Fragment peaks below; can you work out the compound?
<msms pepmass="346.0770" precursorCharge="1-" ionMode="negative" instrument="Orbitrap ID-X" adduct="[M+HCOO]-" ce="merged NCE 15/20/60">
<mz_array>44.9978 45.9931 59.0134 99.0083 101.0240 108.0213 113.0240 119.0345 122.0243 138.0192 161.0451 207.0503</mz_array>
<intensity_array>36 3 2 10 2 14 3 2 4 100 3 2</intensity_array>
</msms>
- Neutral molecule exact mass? 301.0798
- Calculated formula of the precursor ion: C13H16NO10-
- Which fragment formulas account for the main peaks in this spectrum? 138.0192 C6H4NO3-, 122.0243 C6H4NO2-, 108.0213 C6H4O2-, 99.0083 C4H3O3-, 44.9978 CHO2-
- Fragment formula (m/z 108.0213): C6H4O2-
- Lost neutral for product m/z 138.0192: C7H12O7
- Any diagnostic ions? 113.0240 = hexuronic-acid or hexose ring fragment
- What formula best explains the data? C12H15NO8
- Count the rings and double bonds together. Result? 6
- Chemotaxonomic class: Organic oxygen compounds > Organooxygen compounds > Carbohydrates and carbohydrate conjugates
- What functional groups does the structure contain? alcohol; nitro; glycoside; benzene ring
- Tentative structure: O=[N+]([O-])c1ccccc1OC1OC(CO)C(O)C(O)C1O
